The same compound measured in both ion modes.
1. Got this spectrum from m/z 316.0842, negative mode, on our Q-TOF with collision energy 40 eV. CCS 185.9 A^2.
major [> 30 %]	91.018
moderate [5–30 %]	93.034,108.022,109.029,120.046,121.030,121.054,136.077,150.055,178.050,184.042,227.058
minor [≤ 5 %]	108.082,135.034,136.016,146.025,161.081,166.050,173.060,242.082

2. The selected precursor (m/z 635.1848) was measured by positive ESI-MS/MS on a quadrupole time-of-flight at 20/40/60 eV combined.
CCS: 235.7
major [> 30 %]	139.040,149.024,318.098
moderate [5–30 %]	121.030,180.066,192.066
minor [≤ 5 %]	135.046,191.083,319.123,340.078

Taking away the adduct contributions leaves 317.0915 from 316.0842 as [M-H]-, 317.0888 from 635.1848 as [2M+H]+.
FORMULA: C16H15NO6
FRAGMENTS: from the [2M+H]+ precursor, 318.098 C16H16NO6+, 192.066 C10H10NO3+, 180.066 C9H10NO3+, 149.024 C8H5O3+, 139.040 C7H7O3+
SMILES: Cc1oc(CN(C)C(=O)c2cccc3c2OCO3)cc1C(=O)O
